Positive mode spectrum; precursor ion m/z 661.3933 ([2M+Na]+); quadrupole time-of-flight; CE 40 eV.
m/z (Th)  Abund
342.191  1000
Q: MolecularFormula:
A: C16H25N5O2
Q: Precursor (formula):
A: C32H50N10NaO4+
